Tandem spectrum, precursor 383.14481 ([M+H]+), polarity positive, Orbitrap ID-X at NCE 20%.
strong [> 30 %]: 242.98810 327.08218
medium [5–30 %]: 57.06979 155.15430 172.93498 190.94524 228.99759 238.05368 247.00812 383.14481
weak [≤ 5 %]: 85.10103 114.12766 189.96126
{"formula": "C17H27BrN4O", "precursor_ion": "C17H28BrN4O+", "fragments": "327.08218 C13H20BrN4O+; 242.98810 C7H8BrN4O+; 155.15430 C9H19N2+", "smiles": "CCC(CC)CN(CCC#N)C(=O)c1nn(C(C)(C)C)cc1Br"}
